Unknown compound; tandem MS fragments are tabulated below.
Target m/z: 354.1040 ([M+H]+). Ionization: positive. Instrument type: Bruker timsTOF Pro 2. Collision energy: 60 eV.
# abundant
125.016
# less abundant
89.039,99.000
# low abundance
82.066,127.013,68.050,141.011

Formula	C16H20ClN3O2S
Smiles	Cc1cnn(C2CCCN(S(=O)(=O)c3c(C)cccc3Cl)C2)c1
